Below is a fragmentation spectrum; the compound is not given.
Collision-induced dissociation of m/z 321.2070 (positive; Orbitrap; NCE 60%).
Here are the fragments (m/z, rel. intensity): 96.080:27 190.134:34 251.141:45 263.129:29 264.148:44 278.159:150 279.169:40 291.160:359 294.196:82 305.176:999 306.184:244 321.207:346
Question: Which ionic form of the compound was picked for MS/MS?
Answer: [M+H]+
Question: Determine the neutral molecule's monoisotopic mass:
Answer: 320.2001
Question: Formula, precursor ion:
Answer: C20H25N4+
Question: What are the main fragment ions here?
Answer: 306.184 C19H22N4+, 305.176 C19H21N4+, 291.160 C18H19N4+, 251.141 C16H17N3+
Question: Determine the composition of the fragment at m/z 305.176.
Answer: C19H21N4+
Question: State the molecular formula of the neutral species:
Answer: C20H24N4
Question: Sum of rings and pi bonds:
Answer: 11
Question: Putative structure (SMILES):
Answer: CC(C)(C)c1cc(N2CCCC2)n2ncc(-c3ccccc3)c2n1
